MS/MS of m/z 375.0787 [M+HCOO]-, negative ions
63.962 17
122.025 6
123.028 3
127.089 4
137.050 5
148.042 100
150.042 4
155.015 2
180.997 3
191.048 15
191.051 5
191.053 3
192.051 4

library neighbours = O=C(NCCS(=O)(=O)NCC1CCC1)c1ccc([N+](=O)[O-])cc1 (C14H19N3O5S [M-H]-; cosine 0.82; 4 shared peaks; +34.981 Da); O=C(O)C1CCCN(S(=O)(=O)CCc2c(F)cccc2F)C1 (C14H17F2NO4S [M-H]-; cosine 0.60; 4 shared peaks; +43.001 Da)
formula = C14H19ClN2O3S
fragments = 148.042 C5H10NO2S-, 127.089 C6H11N2O-, 63.962 O2S-
smiles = C(=O)(NCCc1cccc(Cl)c1)NCC1CCS(=O)(=O)C1
instrument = Bruker timsTOF Pro 2
collision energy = 40 eV
ccs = 186.7
